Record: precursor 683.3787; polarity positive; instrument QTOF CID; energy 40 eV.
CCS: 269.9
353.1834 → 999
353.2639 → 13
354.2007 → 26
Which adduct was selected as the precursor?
[2M+Na]+
Which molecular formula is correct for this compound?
C19H26N2O3
